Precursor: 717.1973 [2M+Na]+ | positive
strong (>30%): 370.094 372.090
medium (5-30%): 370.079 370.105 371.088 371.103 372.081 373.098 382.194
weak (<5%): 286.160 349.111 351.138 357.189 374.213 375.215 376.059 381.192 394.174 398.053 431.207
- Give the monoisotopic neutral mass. 347.1037
- Neutral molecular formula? C17H18ClN3O3
- MS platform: Bruker timsTOF Pro 2
- Collision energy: 20 eV
- CCS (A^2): 258.5
